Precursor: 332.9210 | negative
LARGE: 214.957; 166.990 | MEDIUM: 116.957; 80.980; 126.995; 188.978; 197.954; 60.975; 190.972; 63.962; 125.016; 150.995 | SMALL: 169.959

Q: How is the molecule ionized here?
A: [M-H]-
Q: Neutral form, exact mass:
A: 333.9292
Q: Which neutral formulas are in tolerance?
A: C13ClF5OS (+1.3 ppm), C12F5O2PS (+1.8 ppm), C11H8ClO4PS2 (-2.2 ppm), C12H8Cl2O3S2 (-2.7 ppm); 26 CHNOPSFCl formulas within 5 ppm
Q: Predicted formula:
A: C12H8Cl2O3S2
Q: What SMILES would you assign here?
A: O=C(CS(=O)(=O)c1ccc(Cl)cc1)c1ccc(Cl)s1
Q: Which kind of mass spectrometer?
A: Orbitrap ID-X
Q: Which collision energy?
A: NCE 60%
